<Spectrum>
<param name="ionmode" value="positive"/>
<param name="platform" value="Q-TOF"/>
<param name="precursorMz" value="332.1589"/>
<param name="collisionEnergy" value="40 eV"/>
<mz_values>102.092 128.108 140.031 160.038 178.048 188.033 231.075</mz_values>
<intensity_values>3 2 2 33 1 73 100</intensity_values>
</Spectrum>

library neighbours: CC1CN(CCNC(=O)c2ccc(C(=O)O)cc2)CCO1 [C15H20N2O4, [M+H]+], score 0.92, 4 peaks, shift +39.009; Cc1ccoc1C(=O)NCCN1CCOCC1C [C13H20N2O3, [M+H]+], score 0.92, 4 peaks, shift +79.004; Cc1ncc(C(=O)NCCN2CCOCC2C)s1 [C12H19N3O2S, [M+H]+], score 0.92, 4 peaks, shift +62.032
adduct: [M+H]+
formula: C15H20F3N3O2
fragments: 231.075 C10H10F3N2O+, 188.033 C8H5F3NO+, 160.038 C7H5F3N+
smiles: Cc1nc(C(F)(F)F)ccc1C(=O)NCCN1CCOCC1C
name: 2-methyl-N-[2-(3-methylmorpholin-4-yl)ethyl]-6-(trifluoromethyl)pyridine-3-carboxamide
